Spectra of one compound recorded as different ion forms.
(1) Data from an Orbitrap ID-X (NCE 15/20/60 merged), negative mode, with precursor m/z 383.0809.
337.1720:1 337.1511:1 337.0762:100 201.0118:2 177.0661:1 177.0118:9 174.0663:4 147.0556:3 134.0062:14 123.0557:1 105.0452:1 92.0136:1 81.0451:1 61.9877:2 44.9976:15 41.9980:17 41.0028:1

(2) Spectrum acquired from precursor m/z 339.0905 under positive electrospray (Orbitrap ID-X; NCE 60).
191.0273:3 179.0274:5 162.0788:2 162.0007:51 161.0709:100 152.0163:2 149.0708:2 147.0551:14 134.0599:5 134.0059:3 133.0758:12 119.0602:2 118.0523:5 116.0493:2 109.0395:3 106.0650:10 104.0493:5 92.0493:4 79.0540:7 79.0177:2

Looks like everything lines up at 338.0827 from 383.0809 as [M+HCOO]-; 338.0832 from 339.0905 as [M+H]+ neutral.
1. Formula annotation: C17H14N4O2S
2. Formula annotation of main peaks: from the [M+HCOO]- precursor, 337.0762 C17H13N4O2S-; 177.0118 C8H5N2OS-; 174.0663 C9H8N3O-; 134.0062 C7H4NS-; 41.9980 CNO-
3. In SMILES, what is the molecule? Cn1nccc1-c1ccc(CNC(=O)c2ccc3ncsc3c2)o1
